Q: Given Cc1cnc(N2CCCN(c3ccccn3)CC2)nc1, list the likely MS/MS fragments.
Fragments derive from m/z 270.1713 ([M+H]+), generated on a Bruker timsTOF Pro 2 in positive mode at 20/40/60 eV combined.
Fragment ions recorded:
# weak (<5%)
95.062 [C5H7N2+]
# medium (5-30%)
78.035 [C5H4N+], 93.046 [C5H5N2+], 107.061 [C6H7N2+], 121.077 [C7H9N2+], 133.077 [C8H9N2+], 148.088 [C8H10N3+]
# strong (>30%)
122.072 [C6H8N3+], 135.093 [C8H11N2+], 150.104 [C8H12N3+], 270.172 [C15H20N5+]
